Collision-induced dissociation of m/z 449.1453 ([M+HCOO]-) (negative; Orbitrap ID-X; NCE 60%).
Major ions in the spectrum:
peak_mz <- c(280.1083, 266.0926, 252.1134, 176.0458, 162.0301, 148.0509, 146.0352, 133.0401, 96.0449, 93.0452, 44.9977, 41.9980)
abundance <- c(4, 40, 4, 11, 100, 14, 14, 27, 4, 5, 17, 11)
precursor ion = C23H21N4O6-
fragments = 266.0926 C15H12N3O2-, 162.0301 C7H4N3O2-, 146.0352 C7H4N3O-
formula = C22H20N4O4
smiles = c1(CNC(=O)Cn2c(=O)n(CCc3ccccc3)c(=O)c3ncccc32)ccco1
